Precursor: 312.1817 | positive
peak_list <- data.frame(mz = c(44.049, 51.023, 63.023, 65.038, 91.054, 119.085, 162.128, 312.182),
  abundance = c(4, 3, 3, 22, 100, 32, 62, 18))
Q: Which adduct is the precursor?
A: [M+H]+
Q: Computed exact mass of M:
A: 311.1746
Q: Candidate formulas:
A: C13H26FNO6 (0.0 ppm), C17H21N5O (-0.6 ppm), C9H25N7O3S (+1.5 ppm), C16H25NO5 (+3.7 ppm), C14H22FN5O2 (-4.3 ppm); 10 CHNOPSFCl formulas within 5 ppm
Q: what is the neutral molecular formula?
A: C17H21N5O
Q: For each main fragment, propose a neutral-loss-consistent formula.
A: 162.128 C11H16N+, 119.085 C9H11+, 91.054 C7H7+, 65.038 C5H5+, 44.049 C2H6N+
Q: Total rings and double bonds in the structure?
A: 10
Q: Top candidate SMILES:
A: CC(CN(C)Cc1nnc2c(=O)n(C)ccn12)c1ccccc1
Q: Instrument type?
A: Orbitrap ID-X, MSn scans merged into one pseudo-MS2
Q: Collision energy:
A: stepped or merged NCE 15/20/30/40/60
